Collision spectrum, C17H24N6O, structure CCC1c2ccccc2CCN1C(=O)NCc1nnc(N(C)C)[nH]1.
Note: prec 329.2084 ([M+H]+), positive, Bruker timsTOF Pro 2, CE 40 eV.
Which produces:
91.0548 ... 9 = C7H7+
105.0705 ... 7 = C8H9+
117.0704 ... 38 = C9H9+
125.0825 ... 100 = C5H9N4+
130.0783 ... 8 = C10H10+
132.0813 ... 8 = C9H10N+
143.0860 ... 10 = C11H11+
145.1014 ... 75 = C11H13+
162.1283 ... 11 = C11H16N+
168.0885 ... 13 = C6H10N5O+
170.0971 ... 5 = C12H12N+
188.1075 ... 40 = C12H14NO+
